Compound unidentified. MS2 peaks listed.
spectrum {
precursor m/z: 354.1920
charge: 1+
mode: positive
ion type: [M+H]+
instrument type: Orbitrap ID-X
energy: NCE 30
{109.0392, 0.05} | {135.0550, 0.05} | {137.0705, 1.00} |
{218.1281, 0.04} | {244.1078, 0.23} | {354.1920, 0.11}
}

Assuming [M+H]+, what neutral mass results? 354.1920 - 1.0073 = 353.1847 Da.
For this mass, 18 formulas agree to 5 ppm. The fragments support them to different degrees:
C19H23N5O2 -1.3 ppm, 100%
C10H25FN9O2P -1.6 ppm, 96%
C14H23F4N5O +2.4 ppm, 96%
C19H23N5O2 (-1.3 ppm, RDBE 11) gives the best fit to the product ions.
Breaking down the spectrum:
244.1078 C13H14N3O2+, loss of C6H10N2
218.1281 C12H16N3O+, loss of C7H8N2O
137.0705 C7H9N2O+, loss of C12H15N3O
135.0550 C7H7N2O+, loss of C12H17N3O
109.0392 C5H5N2O+, loss of C14H19N3O
Observed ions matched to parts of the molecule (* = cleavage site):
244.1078 *C(=O)N1CCC(n2c(=O)[nH]c3ccccc32)CC1
137.0705 *C(=O)c1cc(C)nn1CC
109.0392 *C(=O)c1cc(C)nn1*
Identification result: 1-[1-(1-ethyl-3-methyl-1H-pyrazole-5-carbonyl)piperidin-4-yl]-2,3-dihydro-1H-1,3-benzodiazol-2-one (C19H23N5O2) with SMILES CCn1nc(C)cc1C(=O)N1CCC(n2c(=O)[nH]c3ccccc32)CC1.
